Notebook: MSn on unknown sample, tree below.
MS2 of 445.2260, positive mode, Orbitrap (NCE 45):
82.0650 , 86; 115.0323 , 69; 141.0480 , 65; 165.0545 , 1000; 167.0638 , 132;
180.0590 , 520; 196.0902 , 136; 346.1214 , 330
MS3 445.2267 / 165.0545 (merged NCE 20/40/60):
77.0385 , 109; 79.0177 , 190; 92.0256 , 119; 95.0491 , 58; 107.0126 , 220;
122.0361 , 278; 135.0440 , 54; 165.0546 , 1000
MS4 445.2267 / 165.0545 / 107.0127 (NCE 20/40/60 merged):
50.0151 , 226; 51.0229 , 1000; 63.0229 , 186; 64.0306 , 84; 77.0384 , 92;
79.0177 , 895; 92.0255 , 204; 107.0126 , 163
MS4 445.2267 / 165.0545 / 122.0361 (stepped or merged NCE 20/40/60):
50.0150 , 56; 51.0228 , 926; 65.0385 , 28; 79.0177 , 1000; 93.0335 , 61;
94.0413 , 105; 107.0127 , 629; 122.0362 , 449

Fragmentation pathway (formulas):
C23H33N4O3S+, minus C14H24N4S gives C9H9O3+, minus C3H6O gives C6H3O2+
C23H33N4O3S+, minus C14H24N4S gives C9H9O3+, minus C2H3O gives C7H6O2+
What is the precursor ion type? [M+H]+. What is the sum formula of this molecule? C23H32N4O3S. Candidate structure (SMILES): COc1ccc(C(=O)N2CCN(c3nc(CN4CCC(C)CC4)cs3)CC2)c(OC)c1. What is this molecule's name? 1-(2,4-DIMETHOXYBENZOYL)-4-{4-[(4-METHYLPIPERIDIN-1-YL)METHYL]-1,3-THIAZOL-2-YL}PIPERAZINE.
